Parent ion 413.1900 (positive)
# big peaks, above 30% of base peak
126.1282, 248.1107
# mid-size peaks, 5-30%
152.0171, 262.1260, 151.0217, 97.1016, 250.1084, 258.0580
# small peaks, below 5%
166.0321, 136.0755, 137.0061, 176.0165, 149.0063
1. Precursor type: [M+H]+
2. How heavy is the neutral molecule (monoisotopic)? 412.1821
3. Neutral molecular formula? C23H28N2O3S
4. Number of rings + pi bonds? 11
5. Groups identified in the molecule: amide, methoxy, thioether, benzene ring
6. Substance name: 2-({[(cyclohexylmethyl)carbamoyl]methyl}sulfanyl)-N-(3-methoxyphenyl)benzamide
7. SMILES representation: COc1cccc(NC(=O)c2ccccc2SCC(=O)NCC2CCCCC2)c1
8. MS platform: Bruker timsTOF Pro 2
9. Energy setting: 40 eV
10. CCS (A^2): 208.7
